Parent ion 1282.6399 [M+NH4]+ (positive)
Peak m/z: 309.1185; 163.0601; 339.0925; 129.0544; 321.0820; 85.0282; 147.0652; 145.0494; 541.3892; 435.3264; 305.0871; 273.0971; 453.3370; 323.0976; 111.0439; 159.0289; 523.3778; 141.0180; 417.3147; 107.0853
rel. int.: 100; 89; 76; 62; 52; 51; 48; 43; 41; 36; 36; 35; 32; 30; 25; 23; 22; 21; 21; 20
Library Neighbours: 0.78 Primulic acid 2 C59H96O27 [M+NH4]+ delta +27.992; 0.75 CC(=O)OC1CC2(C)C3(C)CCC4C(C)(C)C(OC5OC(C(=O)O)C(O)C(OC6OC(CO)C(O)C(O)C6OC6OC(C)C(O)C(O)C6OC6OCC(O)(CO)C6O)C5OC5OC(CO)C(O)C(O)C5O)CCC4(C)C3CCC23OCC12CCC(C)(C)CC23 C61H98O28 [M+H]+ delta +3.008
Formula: C60H96O28
Fragments: 339.0925 C12H19O11+, 321.0820 C12H17O10+, 309.1185 C12H21O9+, 163.0601 C6H11O5+, 129.0544 C6H9O3+
Smiles: CC(=O)OC1C(OC(=O)C(C)C)C2(CO)C(CC1(C)C)C1=CCC3C4(C)CCC(OC5OC(C)C(OC6OC(C(=O)O)C(O)C(OC7OC(CO)C(O)C(O)C7OC7OC(CO)C(O)C(O)C7O)C6O)C(O)C5O)C(C)(C)C4CCC3(C)C1(C)C(O)C2O
Instrument: Orbitrap ID-X
Collision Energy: merged NCE 15/20/60
